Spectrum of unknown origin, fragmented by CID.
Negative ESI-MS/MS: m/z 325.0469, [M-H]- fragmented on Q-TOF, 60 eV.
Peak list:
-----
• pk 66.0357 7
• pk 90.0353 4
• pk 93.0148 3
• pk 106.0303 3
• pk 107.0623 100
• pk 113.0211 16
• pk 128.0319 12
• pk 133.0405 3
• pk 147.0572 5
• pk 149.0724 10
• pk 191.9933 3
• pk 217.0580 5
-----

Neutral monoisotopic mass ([M-H]-): 325.0469 + 1.0073 = 326.0542 Da
Accurate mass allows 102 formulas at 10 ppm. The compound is C14H12F2N2O3S (+1.6 ppm, 9 rings plus double bonds).
Proposed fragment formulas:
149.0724 C8H9N2O-, loss of C6H2F2O2S
133.0405 C7H5N2O-, loss of C7H6F2O2S
113.0211 C6H3F2-, loss of C8H8N2O3S
93.0148 C6H2F-, loss of C8H9FN2O3S
90.0353 C6H4N-, loss of C8H7F2NO3S
Matched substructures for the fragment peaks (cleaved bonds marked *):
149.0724 *Nc1cccc(NC(C)=O)c1
133.0405 *Nc1cccc(NC(*)=O)c1
113.0211 *c1ccc(F)c(F)c1
The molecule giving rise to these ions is CC(=O)Nc1cccc(NS(=O)(=O)c2ccc(F)c(F)c2)c1 (C14H12F2N2O3S).
